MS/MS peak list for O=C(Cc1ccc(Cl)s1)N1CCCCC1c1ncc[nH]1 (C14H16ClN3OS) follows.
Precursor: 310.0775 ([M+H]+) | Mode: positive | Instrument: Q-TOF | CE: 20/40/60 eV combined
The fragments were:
69.0453;17, 83.0608;11, 84.0811;65, 107.0606;9
130.9719;45, 135.0920;36, 152.1186;26, 310.0779;100
Ion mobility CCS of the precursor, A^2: 168.5
